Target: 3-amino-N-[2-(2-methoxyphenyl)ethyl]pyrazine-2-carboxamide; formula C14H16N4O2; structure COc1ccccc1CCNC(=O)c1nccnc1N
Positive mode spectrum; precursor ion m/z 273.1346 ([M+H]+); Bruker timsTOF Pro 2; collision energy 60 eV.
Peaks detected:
- TALL (30-100%): 77.0387 [C6H5+] 79.0543 [C6H7+] 94.0405 [C4H4N3+] 103.0549 [C8H7+] 105.0705 [C8H9+]
- MEDIUM (5-30%): 67.0292 91.0546 [C7H7+] 119.0501 [C8H7O+] 120.0576 [C6H6N3+] 135.0816 [C9H11O+]
- SHORT (0-5%): 96.0553 [C4H6N3+] 102.0465 [C8H6+]
CCS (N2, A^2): 166.5
